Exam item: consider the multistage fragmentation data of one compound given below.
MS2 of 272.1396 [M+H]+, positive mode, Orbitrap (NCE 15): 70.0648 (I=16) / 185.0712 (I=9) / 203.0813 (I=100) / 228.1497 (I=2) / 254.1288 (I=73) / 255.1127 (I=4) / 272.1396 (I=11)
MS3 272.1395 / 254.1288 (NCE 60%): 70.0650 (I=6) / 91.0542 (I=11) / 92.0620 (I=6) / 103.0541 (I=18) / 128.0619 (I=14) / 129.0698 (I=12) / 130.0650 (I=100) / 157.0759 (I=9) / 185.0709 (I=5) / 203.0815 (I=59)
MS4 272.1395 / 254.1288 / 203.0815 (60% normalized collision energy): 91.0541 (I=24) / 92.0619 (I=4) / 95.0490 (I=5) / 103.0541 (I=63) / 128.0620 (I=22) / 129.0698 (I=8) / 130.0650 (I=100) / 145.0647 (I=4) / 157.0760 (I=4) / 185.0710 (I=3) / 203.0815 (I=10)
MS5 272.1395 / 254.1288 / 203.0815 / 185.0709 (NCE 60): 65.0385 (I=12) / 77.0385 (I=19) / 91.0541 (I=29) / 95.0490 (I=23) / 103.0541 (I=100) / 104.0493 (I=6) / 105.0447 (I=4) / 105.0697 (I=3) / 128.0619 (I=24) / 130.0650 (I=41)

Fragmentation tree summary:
C15H18N3O2+, minus H2O gives C15H16N3O+
FORMULA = C15H17N3O2
SMILES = Cc1ccc(-c2cc(C(=O)NC3(CO)CC3)[nH]n2)cc1
